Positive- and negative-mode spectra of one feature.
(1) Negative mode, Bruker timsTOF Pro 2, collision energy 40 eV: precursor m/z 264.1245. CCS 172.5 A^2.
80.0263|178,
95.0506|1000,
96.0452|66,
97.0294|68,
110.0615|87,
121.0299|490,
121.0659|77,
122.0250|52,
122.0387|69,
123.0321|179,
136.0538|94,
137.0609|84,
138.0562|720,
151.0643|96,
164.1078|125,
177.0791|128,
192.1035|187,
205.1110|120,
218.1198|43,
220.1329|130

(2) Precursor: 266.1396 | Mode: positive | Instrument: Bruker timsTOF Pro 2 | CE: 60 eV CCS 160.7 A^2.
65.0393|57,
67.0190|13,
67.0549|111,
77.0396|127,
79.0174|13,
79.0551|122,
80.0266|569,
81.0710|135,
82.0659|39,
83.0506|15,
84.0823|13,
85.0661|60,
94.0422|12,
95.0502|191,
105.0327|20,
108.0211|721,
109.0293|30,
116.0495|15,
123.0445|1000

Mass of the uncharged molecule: 265.1318 from 264.1245 as [M-H]-, 265.1323 from 266.1396 as [M+H]+.
Formula	C14H19NO4
Fragments	from the [M-H]- precursor, 192.1035 C11H14NO2-, 138.0562 C7H8NO2-, 123.0321 C6H5NO2-, 121.0299 C7H5O2-, 95.0506 C6H7O-
Smiles	CCc1occc1C(=O)N1CCC(CC(=O)O)CC1
Name	2-[1-(2-ethylfuran-3-carbonyl)piperidin-4-yl]acetic acid
